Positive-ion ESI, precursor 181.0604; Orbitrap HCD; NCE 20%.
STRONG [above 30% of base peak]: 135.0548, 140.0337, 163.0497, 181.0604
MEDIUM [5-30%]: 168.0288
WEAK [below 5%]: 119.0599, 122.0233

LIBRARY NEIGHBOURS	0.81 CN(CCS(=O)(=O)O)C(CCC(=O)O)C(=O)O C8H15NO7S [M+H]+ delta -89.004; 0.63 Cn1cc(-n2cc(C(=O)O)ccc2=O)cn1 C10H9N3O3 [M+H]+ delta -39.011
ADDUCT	[M+H]+
CANDIDATE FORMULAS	C6H10F2N2S (-0.8 ppm), C8H8N2O3 (-2.0 ppm)
FORMULA	C8H8N2O3
PRECURSOR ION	C8H9N2O3+
NEUTRAL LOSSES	H2O (water) to 163.0497; CH2O2 (formic acid (or H2O + CO)) to 135.0548
NAME	6-(methylcarbamoyl)pyridine-2-carboxylic acid
SMILES	CNC(=O)c1cccc(C(=O)O)n1
